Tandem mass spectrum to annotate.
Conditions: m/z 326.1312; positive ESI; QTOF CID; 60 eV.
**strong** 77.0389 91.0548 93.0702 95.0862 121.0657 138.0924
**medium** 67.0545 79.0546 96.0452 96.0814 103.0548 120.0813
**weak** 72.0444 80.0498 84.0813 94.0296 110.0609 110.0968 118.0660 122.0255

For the [M+H]+ case the neutral comes to 326.1312 - 1.0073 = 325.1239 Da.
Formula: C15H17F2N3O3, +0.4 ppm, RDBE 8 (one of 46 candidates at 10 ppm).
Product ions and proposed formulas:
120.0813 C8H10N+, loss of C7H8F2N2O3
103.0548 C8H7+, loss of C7H11F2N3O3
96.0814 C6H10N+, loss of C9H8F2N2O3
95.0862 C7H11+, loss of C8H7F2N3O3
93.0702 C7H9+, loss of C8H9F2N3O3
91.0548 C7H7+, loss of C8H11F2N3O3
79.0546 C6H7+, loss of C9H11F2N3O3
77.0389 C6H5+, loss of C9H13F2N3O3
67.0545 C5H7+, loss of C10H11F2N3O3
We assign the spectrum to rac-N-[(3aR,7aS)-2-oxo-octahydro-1H-indol-3a-yl]-6-(difluoromethoxy)pyridine-3-carboxamide, formula C15H17F2N3O3, SMILES C1(=O)CC2(NC(=O)c3ccc(OC(F)F)nc3)CCCCC2N1.
